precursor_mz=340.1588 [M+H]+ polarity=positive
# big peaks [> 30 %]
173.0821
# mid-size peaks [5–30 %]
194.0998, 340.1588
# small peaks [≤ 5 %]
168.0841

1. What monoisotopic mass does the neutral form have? 339.1518
2. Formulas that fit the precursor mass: C18H21N5S (-0.7 ppm), C10H25N7O2S2 (+1.2 ppm), C17H25NO4S (+3.2 ppm); 21 CHNOPSFCl formulas within 5 ppm
3. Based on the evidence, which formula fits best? C18H21N5S
4. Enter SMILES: c1csc(C2CCN(CCNc3ncnc4cnccc34)CC2)c1
5. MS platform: Orbitrap ID-X
6. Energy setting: NCE 30%
